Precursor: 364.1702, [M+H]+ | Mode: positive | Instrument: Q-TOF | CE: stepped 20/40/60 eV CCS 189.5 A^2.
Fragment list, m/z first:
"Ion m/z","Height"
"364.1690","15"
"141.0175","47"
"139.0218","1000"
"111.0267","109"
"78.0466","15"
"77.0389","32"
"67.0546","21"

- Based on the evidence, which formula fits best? C18H25N3O3S
- Annotation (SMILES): Cc1cc(C(=O)NC(c2nc(C(C)C)no2)C2CCOCC2)c(C)s1
